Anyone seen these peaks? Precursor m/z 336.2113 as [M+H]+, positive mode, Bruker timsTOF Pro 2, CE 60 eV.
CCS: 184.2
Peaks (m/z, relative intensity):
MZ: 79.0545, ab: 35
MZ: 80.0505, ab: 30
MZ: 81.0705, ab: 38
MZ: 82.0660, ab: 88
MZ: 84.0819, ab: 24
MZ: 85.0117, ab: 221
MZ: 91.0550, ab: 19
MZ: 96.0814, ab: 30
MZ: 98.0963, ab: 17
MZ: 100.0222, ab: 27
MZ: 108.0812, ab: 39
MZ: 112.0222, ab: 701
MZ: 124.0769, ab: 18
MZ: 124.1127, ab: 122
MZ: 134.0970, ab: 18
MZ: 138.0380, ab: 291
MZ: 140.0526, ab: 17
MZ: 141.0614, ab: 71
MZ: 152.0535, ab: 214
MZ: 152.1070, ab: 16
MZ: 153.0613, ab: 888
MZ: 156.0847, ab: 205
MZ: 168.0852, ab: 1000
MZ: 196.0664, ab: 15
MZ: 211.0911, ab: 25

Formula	C18H29N3OS
Smiles	CC(C)(C)c1nc(CCNC(=O)C2CCCNC2C2CC2)cs1
